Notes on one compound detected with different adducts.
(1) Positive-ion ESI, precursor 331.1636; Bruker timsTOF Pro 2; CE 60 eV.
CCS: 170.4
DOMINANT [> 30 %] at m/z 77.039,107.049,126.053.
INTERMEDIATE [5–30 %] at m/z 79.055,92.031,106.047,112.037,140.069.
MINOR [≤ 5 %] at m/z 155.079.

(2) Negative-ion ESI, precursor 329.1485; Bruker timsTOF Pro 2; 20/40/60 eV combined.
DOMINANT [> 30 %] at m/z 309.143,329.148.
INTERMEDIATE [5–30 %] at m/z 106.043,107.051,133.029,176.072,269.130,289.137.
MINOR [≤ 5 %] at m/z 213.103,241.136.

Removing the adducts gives 330.1563 from 331.1636 as [M+H]+; 330.1558 from 329.1485 as [M-H]-.
What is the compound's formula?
C16H21F3N2O2
Fragment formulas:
from the [M+H]+ precursor, 126.053 C4H7F3N+, 112.037 C3H5F3N+, 107.049 C7H7O+, 106.047 C4H6F2N+, 77.039 C6H5+
Inferred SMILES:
CC1CN(CC(F)(F)F)CCN(C(=O)Cc2cccc(O)c2)C1
